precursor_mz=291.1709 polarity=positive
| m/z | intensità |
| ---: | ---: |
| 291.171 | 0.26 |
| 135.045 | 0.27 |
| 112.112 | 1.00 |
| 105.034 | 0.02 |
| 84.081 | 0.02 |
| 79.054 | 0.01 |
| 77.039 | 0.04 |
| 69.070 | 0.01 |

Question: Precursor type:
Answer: [M+H]+
Question: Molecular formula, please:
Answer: C16H22N2O3
Question: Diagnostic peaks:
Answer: 135.045 = methylenedioxybenzyl or methoxybenzoyl, 77.039 = phenyl
Question: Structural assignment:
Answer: CC(C(=O)NCc1ccc2c(c1)OCO2)N1CCCCC1
Question: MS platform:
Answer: Bruker timsTOF Pro 2
Question: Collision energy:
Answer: 20/40/60 eV combined
Question: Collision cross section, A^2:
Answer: 173.3
